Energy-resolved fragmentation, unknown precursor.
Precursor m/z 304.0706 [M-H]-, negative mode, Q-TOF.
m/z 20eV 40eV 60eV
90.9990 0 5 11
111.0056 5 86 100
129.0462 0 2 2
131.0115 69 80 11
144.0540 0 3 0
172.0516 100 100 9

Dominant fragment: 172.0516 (C9H6N3O-) at low energy, 111.0056 (C6HF2-) at high energy.
- Fragmentation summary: 172.0516 C9H6N3O-; 131.0115 C6H2F3-; 111.0056 C6HF2-; 90.9990 C6F-
- State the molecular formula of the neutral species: C15H10F3N3O
- SMILES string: Cc1cc(NC(=O)c2c(F)ccc(F)c2F)cc2[nH]ncc12
- Identity: 2,3,6-trifluoro-N-(4-methyl-1H-indazol-6-yl)benzamide
